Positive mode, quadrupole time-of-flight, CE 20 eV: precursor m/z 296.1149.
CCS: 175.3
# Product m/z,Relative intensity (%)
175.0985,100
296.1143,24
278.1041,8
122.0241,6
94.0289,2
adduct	[M+H]+
neutral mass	295.1069
candidate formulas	C12H14FN5O3 (-1.5 ppm), C15H13N5O2 (+2.4 ppm), C14H17NO6 (+6.9 ppm); 29 CHNOPSFCl formulas within 10 ppm
formula	C15H13N5O2
fragments	278.1041 C15H12N5O+; 175.0985 C9H11N4+; 122.0241 C6H4NO2+
smiles	Cn1cnc(-c2cccc(NC(=O)c3ncccc3O)c2)n1
name	3-hydroxy-N-[3-(1-methyl-1H-1,2,4-triazol-3-yl)phenyl]pyridine-2-carboxamide
